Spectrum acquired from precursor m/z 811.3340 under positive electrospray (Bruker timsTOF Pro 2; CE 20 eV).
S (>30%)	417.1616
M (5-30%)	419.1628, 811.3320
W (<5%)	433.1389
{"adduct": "[2M+Na]+", "formula": "C23H26N2O2S", "precursor_ion": "C46H52N4NaO4S2+"}
